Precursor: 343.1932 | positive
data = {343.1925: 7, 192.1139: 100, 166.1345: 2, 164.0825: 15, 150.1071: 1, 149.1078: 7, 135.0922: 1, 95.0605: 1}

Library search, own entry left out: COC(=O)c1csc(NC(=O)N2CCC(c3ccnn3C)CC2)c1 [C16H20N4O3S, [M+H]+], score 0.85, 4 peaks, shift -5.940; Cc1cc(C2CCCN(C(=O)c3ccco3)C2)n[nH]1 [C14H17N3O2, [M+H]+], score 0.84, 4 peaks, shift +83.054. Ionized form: [M+H]+. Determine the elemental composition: C19H23FN4O. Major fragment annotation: 192.1139 C10H14N3O+; 164.0825 C8H10N3O+; 149.1078 C9H13N2+. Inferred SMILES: Cc1n[nH]cc1C1CCN(C(=O)NC2CC2c2cccc(F)c2)CC1. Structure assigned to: N-[(1R,2S)-2-(3-fluorophenyl)cyclopropyl]-4-(3-methyl-1H-pyrazol-4-yl)piperidine-1-carboxamide. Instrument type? Bruker timsTOF Pro 2. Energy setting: 20 eV. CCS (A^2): 192.8.
